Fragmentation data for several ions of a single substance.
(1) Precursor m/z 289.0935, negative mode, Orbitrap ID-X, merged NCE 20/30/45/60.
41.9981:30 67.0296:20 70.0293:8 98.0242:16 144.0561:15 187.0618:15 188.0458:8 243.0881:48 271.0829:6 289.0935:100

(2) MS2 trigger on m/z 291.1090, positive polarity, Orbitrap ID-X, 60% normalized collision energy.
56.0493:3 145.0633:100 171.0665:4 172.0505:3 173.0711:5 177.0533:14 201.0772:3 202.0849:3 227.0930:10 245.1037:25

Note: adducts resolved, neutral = 290.1008 from 289.0935 as [M-H]-; 290.1017 from 291.1090 as [M+H]+.
1. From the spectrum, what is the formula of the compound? C13H14N4O4
2. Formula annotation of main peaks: from the [M+H]+ precursor, 245.1037 C12H13N4O2+; 227.0930 C12H11N4O+; 173.0711 C10H9N2O+; 171.0665 C9H7N4+; 145.0633 C8H7N3+
3. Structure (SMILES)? CC(O)(CNC(=O)c1ccc(-n2ccnc2)nc1)C(=O)O
